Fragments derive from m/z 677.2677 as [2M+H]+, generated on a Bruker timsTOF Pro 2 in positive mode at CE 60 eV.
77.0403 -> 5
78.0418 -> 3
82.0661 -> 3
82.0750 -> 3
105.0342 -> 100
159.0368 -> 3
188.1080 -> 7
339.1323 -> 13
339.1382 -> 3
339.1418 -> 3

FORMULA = C16H22N2O4S
NAME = N-(1-benzoylpiperidin-4-yl)-2-(ethanesulfonyl)acetamide
SMILES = CCS(=O)(=O)CC(=O)NC1CCN(C(=O)c2ccccc2)CC1
